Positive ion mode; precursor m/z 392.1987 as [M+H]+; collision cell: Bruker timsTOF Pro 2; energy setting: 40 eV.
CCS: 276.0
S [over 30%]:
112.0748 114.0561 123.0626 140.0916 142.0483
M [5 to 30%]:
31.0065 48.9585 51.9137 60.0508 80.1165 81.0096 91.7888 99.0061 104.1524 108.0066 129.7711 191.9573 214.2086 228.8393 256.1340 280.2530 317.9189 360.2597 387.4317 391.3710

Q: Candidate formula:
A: C20H26FN3O4
Q: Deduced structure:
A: Cc1ccc(CNC(=O)C2CCN(C(=O)CN3CCOCC3=O)CC2)cc1F
Q: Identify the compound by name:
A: N-[(3-fluoro-4-methylphenyl)methyl]-1-[2-(3-oxomorpholin-4-yl)acetyl]piperidine-4-carboxamide
